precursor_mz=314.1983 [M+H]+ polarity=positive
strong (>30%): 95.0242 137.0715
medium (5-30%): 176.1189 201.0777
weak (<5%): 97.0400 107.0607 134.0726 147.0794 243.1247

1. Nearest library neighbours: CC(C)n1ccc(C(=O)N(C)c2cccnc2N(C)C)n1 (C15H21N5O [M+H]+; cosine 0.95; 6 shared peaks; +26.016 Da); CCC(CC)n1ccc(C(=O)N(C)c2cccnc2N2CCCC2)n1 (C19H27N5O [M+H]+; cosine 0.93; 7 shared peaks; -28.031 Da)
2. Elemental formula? C17H23N5O
3. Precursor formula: C17H24N5O+
4. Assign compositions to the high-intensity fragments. 201.0777 C10H9N4O+; 176.1189 C10H14N3+; 137.0715 C7H9N2O+; 134.0726 C7H8N3+; 95.0242 C4H3N2O+
5. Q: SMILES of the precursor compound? CC(C)n1ccc(C(=O)N(C)c2cccnc2N2CCCC2)n1
6. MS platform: Bruker timsTOF Pro 2
7. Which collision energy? 40 eV
8. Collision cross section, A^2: 172.9
